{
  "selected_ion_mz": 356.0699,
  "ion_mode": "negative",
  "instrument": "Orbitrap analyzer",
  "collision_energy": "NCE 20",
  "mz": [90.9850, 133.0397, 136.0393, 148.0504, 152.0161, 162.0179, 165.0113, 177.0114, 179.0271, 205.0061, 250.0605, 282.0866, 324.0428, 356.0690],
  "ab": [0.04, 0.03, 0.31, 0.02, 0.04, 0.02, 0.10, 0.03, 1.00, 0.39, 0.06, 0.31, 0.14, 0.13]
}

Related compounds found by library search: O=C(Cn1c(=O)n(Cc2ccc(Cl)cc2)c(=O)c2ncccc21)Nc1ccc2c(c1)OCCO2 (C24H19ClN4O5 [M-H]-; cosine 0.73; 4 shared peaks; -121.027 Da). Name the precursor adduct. [M-H]-. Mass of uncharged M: 357.0783. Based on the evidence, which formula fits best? C17H15N3O4S. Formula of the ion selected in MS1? C17H14N3O4S-. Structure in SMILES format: COC(=O)c1ccccc1NC(=O)CSc1[nH]c(=O)cc(C)c1C#N. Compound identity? methyl 2-({[(3-cyano-4-methyl-6-oxo-1,6-dihydro-2-pyridinyl)sulfanyl]acetyl}amino)benzoate.
